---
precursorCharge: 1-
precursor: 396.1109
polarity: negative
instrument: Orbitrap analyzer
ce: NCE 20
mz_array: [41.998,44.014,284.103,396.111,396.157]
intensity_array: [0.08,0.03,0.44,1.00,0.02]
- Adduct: [M-H]-
- Theoretical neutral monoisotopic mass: 397.1193
- Formulas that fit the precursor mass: C11H26ClF2N5O2S2 (-0.7 ppm), C10H22ClF2N5O7 (+1.5 ppm), C21H20ClN3O3 (-2.9 ppm); 74 CHNOPSFCl formulas within 5 ppm
- Formula: C21H20ClN3O3
- Can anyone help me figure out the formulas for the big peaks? 284.103 C15H14N3O3-; 41.998 CNO-
- Propose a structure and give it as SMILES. COc1ccc(CCN2CC3=C(C2=O)C(c2ccccc2Cl)NC(=O)N3)cc1
